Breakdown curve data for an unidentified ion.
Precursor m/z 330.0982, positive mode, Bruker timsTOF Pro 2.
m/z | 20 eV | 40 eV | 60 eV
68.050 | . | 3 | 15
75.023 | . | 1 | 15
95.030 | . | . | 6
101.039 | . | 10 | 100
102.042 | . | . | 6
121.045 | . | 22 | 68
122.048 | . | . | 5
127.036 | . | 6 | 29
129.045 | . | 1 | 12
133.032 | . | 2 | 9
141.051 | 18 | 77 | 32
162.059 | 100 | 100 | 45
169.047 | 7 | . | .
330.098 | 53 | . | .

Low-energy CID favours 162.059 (C6H12NO2S+), whereas high-energy CID favours 101.039 (C8H5+).
1. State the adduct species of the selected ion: [M+H]+
2. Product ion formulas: 162.059 C6H12NO2S+; 141.051 C8H7F2+; 127.036 C7H5F2+; 121.045 C8H6F+; 101.039 C8H5+; 75.023 C6H3+; 68.050 C4H6N+
3. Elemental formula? C15H17F2NO3S
4. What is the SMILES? O=C(CCc1cc(F)ccc1F)N1CC2CCS(=O)(=O)C2C1
